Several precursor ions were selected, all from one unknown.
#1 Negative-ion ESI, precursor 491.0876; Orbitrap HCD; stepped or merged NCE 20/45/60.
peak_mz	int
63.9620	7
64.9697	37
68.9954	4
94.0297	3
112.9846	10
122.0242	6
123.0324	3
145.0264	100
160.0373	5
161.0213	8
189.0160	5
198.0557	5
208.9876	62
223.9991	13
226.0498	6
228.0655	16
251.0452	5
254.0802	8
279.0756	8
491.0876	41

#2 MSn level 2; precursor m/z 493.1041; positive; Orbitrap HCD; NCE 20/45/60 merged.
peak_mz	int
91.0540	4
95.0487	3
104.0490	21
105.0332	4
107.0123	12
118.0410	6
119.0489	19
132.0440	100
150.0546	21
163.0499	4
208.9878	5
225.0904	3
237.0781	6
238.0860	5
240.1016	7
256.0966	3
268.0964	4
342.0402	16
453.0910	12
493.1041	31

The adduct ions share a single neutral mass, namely 492.0949 from 491.0876 as [M-H]-; 492.0968 from 493.1041 as [M+H]+.
Question: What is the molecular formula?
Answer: C23H19F3N2O5S
Question: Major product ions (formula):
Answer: from the [M-H]- precursor, 198.0557 C12H8NO2-; 122.0242 C6H4NO2-; 68.9954 CF3-; 64.9697 HO2S-; 63.9620 O2S-
Question: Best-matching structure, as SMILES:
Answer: O=C(Nc1ccc2c(c1)OCCO2)c1ccc(CNS(=O)(=O)c2cccc(C(F)(F)F)c2)cc1
